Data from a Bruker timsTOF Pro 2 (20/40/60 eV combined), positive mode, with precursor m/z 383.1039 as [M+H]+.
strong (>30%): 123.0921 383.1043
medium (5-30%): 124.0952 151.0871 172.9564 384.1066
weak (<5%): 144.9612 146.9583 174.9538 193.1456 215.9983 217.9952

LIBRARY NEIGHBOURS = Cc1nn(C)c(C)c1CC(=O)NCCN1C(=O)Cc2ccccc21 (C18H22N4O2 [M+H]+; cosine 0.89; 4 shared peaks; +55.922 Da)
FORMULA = C17H20Cl2N4O2
PRECURSOR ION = C17H21Cl2N4O2+
SMILES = Cc1nn(C)c(C)c1CC(=O)NCCNC(=O)c1ccc(Cl)c(Cl)c1
NAME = N-{2-[(3,4-dichlorophenyl)formamido]ethyl}-2-(1,3,5-trimethyl-1H-pyrazol-4-yl)acetamide
